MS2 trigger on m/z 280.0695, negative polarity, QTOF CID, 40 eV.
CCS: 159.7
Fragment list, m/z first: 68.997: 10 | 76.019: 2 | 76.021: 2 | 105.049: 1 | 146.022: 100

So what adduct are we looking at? [M-H]-
Calculated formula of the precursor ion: C13H9F3N3O-
Q: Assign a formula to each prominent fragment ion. 146.022 C6H3F3N-; 68.997 CF3-
Which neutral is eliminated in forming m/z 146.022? C7H6N2O
Based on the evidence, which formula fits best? C13H10F3N3O
Predicted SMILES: O=C(NCc1ccccn1)c1ccc(C(F)(F)F)nc1
